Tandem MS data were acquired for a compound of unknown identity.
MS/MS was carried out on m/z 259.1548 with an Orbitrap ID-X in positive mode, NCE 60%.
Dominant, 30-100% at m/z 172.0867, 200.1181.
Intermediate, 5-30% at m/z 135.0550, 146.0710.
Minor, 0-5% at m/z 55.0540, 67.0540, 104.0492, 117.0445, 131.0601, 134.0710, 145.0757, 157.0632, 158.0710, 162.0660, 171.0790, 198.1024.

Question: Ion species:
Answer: [M+H]+
Question: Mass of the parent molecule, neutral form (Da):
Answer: 258.1481
Question: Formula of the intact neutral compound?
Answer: C14H18N4O
Question: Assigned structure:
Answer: O=C(NC)C1CCCCN1c1ccc(C#N)c(C)n1
